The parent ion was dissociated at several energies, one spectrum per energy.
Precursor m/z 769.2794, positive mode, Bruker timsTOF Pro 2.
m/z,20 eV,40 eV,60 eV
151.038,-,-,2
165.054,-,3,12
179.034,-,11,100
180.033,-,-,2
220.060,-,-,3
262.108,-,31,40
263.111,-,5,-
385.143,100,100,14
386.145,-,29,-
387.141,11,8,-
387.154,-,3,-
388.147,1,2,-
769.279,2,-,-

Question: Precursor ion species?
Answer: [2M+H]+
Question: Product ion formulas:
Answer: 262.108 C14H16NO4+, 179.034 C9H7O4+, 165.054 C9H9O3+
Question: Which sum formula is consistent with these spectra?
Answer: C17H24N2O6S
Question: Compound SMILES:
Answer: CCS(=O)(=O)N(C)C1CCN(C(=O)c2cccc(OCC(=O)O)c2)CC1
